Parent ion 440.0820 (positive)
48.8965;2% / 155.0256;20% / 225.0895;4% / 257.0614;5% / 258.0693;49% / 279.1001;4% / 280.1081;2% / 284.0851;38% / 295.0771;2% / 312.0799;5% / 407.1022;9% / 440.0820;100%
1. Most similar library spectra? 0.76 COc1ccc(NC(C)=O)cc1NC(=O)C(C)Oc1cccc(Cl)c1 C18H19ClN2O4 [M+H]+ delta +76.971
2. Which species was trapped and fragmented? [M+H]+
3. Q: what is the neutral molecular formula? C22H18ClN3O3S
4. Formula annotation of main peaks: 284.0851 C15H14N3OS+, 258.0693 C13H12N3OS+, 155.0256 C8H8ClO+
5. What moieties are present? amide, lactam, benzene ring, pyridine, aryl chloride
6. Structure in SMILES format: CC(Oc1cccc(Cl)c1)C(=O)Nc1ccc2c(c1)Sc1ncccc1C(=O)N2C
7. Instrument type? Orbitrap ID-X
8. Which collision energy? 20% (normalized)
